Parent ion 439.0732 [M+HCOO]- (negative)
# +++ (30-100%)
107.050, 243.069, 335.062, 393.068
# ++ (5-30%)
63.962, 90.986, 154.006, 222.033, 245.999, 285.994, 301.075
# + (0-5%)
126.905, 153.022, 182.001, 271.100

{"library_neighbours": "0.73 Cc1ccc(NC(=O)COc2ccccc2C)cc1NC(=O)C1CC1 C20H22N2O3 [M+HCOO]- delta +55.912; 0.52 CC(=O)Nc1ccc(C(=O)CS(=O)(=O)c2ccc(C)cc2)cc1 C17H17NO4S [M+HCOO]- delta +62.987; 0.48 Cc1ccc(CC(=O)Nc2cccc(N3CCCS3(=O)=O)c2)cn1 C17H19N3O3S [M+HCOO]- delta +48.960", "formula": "C18H19ClN2O4S", "precursor_ion": "C19H20ClN2O6S-", "fragments": "393.068 C18H18ClN2O4S-; 243.069 C14H12ClN2-; 107.050 C7H7O-", "smiles": "Cc1cccc(OCC(=O)Nc2ccc(Cl)c(N3CCCS3(=O)=O)c2)c1", "instrument": "Orbitrap ID-X, MSn scans merged into one pseudo-MS2", "collision_energy": "stepped or merged NCE 15/20/40/60"}
